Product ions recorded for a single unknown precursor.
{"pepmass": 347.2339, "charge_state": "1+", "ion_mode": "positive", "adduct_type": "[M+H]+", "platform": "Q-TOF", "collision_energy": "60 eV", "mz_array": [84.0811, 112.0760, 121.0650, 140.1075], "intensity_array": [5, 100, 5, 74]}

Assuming [M+H]+, subtracting the adduct gives 347.2339 - 1.0073 = 346.2266 Da for the neutral.
Formula: C20H30N2O3, +2.8 ppm, RDBE 7 (one of 20 candidates at 10 ppm).
Proposed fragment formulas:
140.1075 C8H14NO+, loss of C12H17NO2
121.0650 C8H9O+, loss of C12H22N2O2
112.0760 C6H10NO+, loss of C14H21NO2
84.0811 C5H10N+, loss of C15H21NO3
Pieces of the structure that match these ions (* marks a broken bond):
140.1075 *C1(N2CCOCC2)CCC1
112.0760 *CNC(=O)C1(*)CCC1
Solution: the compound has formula C20H30N2O3 and SMILES CC(C)(CNC(=O)C1(N2CCOCC2)CCC1)c1ccc(OC)cc1.
